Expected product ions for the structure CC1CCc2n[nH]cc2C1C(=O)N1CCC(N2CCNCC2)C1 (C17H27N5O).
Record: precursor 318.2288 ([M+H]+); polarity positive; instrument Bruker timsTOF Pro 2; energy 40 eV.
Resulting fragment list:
strong (>30%): 96.045 135.092
medium (5-30%): 126.092 128.118 156.150 172.096 198.114
weak (<5%): 70.065 87.092 108.081 110.098 111.091 154.085 180.103 232.148
CCS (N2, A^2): 173.8
